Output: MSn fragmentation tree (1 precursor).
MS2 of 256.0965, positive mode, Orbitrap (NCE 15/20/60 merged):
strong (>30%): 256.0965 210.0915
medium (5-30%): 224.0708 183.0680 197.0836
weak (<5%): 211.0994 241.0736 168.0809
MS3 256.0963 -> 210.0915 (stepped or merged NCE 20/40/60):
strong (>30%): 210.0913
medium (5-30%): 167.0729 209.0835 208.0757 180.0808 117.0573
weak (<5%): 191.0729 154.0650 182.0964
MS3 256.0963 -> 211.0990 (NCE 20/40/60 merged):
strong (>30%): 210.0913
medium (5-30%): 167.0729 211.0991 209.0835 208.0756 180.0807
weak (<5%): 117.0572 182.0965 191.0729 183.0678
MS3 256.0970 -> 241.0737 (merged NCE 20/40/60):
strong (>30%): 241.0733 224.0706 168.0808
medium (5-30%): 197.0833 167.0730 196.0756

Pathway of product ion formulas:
C15H14NO3+ -(CH2O2)-> C14H12NO+
C15H14NO3+ -(CHO2)-> C14H13NO+
C15H14NO3+ -(CH3)-> C14H11NO3+
{"adduct": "[M+H]+", "formula": "C15H13NO3", "class": "Organoheterocyclic compounds > Benzopyrans > 1-benzopyrans", "smiles": "c1c(C(C)C(=O)O)ccc2c1Cc1cccnc1O2", "name": "pranoprofen"}
